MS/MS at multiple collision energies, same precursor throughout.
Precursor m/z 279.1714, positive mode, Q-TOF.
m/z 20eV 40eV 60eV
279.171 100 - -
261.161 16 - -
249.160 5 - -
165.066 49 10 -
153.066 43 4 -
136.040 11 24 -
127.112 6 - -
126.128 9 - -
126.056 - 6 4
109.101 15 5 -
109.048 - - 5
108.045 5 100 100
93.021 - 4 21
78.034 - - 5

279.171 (C15H23N2O3+) is most intense at low collision energy but is overtaken by 108.045 (C6H6NO+) at high collision energy.
1. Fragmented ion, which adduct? [M+H]+
2. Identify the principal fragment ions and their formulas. 261.161 C15H21N2O2+, 165.066 C8H9N2O2+, 153.066 C7H9N2O2+, 136.040 C7H6NO2+, 109.101 C8H13+, 108.045 C6H6NO+, 93.021 C5H3NO+
3. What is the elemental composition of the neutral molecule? C15H22N2O3
4. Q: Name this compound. 4-methoxy-N-{[(2R,3R)-2-(propan-2-yl)oxolan-3-yl]methyl}pyridine-2-carboxamide
5. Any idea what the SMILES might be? COc1ccnc(C(=O)NCC2CCOC2C(C)C)c1
